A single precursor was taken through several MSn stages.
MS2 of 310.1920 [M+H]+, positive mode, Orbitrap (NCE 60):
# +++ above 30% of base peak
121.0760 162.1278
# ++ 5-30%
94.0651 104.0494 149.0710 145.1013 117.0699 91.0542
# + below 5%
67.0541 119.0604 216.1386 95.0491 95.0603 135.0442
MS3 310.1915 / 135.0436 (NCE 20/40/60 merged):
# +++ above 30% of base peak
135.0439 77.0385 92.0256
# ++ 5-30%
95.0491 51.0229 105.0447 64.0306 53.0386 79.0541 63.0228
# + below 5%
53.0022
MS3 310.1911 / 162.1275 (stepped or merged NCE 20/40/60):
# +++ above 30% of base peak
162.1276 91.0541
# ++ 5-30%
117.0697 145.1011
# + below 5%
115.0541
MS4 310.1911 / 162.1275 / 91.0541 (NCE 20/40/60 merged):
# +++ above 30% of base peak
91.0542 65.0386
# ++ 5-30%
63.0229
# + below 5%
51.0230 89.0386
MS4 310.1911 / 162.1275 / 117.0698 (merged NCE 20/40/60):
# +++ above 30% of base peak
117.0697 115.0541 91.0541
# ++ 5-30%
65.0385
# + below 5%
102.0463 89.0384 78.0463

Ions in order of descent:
C19H24N3O+, minus C13H19 gives C6H5N3O+
C19H24N3O+, minus C8H8N2O gives C11H16N+, minus C4H9N gives C7H7+
C19H24N3O+, minus C8H8N2O gives C11H16N+, minus C2H7N gives C9H9+
1. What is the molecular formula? C19H23N3O
2. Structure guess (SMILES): O=C(C1CCc2nc[nH]c2C1)N1CCC(Cc2ccccc2)C1
